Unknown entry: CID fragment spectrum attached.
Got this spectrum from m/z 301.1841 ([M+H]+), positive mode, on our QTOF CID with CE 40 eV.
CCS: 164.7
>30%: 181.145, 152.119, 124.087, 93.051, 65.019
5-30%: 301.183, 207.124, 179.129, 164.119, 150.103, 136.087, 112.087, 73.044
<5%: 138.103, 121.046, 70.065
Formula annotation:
C14H22F2N4O
Annotated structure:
CCn1cnnc1C1CCCN(C(=O)C(C)(C)C(F)F)C1
